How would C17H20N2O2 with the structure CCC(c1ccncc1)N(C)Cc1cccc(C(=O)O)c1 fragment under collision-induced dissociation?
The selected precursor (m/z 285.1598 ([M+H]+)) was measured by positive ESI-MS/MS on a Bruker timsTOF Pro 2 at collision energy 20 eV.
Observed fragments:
**dominant** 120.0813 [C8H10N+],135.0444 [C8H7O2+]
**intermediate** 92.0498 [C6H6N+],166.0866 [C9H12NO2+],285.1603 [C17H21N2O2+]
**minor** 214.0866,256.1209 [C15H16N2O2+]
Ion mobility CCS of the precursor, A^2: 171.1
